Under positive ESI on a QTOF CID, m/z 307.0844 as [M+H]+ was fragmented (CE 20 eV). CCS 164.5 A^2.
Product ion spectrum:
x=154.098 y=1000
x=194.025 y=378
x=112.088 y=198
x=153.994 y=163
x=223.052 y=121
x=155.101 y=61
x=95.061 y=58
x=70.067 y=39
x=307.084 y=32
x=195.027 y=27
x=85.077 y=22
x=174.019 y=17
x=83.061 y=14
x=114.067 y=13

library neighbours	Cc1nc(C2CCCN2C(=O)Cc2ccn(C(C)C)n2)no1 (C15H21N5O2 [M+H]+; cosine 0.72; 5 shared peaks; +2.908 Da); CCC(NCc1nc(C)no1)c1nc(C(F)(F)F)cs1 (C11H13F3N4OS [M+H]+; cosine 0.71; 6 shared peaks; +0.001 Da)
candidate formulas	C11H13F3N4OS (+3.0 ppm), C9H15F4N2O3P (+4.8 ppm), C12H22Cl2F2S (-5.3 ppm), C21H10N2O (-7.2 ppm), C11H21Cl2FO4 (-9.7 ppm); 65 CHNOPSFCl formulas within 10 ppm
formula	C11H13F3N4OS
fragments	223.052 C8H10F3N2S+, 194.025 C7H7F3NS+, 154.098 C7H12N3O+, 153.994 C4H3F3NS+, 112.088 C5H10N3+, 70.067 C4H8N+
smiles	CCC(NCc1noc(C)n1)c1nc(C(F)(F)F)cs1
